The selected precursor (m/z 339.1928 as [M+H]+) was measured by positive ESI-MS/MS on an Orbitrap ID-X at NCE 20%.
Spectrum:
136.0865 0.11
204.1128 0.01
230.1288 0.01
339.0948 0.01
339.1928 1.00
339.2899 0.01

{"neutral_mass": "338.1855", "formula": "C18H22N6O", "smiles": "c1ncnc(N2CCN(C(=O)c3cc4c(nn3)CCCC4)CC2)c1C"}
